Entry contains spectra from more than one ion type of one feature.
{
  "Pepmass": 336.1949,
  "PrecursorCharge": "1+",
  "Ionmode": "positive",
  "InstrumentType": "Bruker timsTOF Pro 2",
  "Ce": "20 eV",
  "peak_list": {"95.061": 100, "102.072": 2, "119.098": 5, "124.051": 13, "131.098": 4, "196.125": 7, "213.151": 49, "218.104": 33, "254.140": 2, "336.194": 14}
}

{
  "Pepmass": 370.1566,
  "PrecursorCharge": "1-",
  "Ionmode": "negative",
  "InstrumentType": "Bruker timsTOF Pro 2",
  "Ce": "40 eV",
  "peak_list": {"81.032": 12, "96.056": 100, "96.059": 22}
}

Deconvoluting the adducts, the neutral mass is 335.1876 from 336.1949 as [M+H]+, 335.1872 from 370.1566 as [M+Cl]-.
formula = C15H22FN7O
fragments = from the [M+Cl]- precursor, 96.056 C4H6N3-
smiles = FC1CC(CNC(=O)Nc2ccnn2C)N(Cc2cnn(C)c2)C1
